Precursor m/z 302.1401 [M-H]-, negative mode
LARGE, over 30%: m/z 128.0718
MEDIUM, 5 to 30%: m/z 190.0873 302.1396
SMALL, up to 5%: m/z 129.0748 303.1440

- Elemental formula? C17H21NO4
- Key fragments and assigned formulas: 190.0873 C11H12NO2-, 128.0718 C6H10NO2-
- Rings/DBs: 8
- Structure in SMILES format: C(C(=O)O)C1(NC(=O)C2COc3cc(C)c(C)cc32)CCC1
- MS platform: Bruker timsTOF Pro 2
- Energy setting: 20 eV
- Collision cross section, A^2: 176.3
